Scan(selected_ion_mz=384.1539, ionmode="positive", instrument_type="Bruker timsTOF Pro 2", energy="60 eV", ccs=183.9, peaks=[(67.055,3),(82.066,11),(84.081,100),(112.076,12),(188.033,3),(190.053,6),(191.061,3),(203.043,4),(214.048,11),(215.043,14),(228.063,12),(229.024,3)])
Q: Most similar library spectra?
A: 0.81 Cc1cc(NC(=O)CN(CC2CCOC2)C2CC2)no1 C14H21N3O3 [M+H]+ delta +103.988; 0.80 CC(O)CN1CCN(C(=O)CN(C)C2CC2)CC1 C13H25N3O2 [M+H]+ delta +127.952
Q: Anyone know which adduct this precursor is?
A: [M+H]+
Q: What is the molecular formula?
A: C18H20F3N3O3
Q: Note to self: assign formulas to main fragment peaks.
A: 215.043 C9H6F3N2O+; 112.076 C6H10NO+; 84.081 C5H10N+
Q: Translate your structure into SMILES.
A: CCCC(=O)N1CCCC(c2nc(-c3cc(OC(F)F)ccc3F)no2)C1
